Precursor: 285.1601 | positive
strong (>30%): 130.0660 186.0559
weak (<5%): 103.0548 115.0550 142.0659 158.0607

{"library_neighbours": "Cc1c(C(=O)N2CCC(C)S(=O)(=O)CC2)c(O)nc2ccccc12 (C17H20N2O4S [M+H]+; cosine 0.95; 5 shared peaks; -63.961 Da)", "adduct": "[M+H]+", "formula": "C17H20N2O2", "groups": "amide; benzene ring; pyridine", "name": "N-(2,2-dimethylcyclopropyl)-2-hydroxy-N,4-dimethylquinoline-3-carboxamide", "smiles": "Cc1c(C(=O)N(C)C2CC2(C)C)c(O)nc2ccccc12", "instrument": "Bruker timsTOF Pro 2", "collision_energy": "40 eV", "ccs": "163.1"}
